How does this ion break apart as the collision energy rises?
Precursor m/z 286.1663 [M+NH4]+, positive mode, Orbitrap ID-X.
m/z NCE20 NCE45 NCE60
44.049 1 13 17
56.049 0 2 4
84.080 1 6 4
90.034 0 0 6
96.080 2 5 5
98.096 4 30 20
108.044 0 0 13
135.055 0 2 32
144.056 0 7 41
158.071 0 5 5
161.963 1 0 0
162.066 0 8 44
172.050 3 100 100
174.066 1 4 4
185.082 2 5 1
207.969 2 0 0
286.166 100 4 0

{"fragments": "135.055 C7H7N2O+; 108.044 C6H6NO+", "formula": "C15H16N4O", "smiles": "n1cn(CCc2noc(C3CCC3)n2)c2ccccc12"}
